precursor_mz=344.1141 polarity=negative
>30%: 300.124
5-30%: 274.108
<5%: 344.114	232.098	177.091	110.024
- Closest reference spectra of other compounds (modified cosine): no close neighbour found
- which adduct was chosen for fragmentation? [M-H]-
- Which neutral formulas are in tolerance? C18H19NO6 (+0.4 ppm), C13H26Cl2FN3S (+1.5 ppm), C15H20FNO7 (-2.9 ppm), C12H24ClNO8 (+6.8 ppm), C16H16FN5O3 (-6.8 ppm); 67 CHNOPSFCl formulas within 10 ppm
- State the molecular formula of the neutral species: C18H19NO6
- Assigned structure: CC(C)(CNC(=O)c1ccc(C(=O)O)o1)c1ccc2c(c1)OCCO2
- Which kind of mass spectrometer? Bruker timsTOF Pro 2
- Collision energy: 20 eV
- Collision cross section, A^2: 201.7
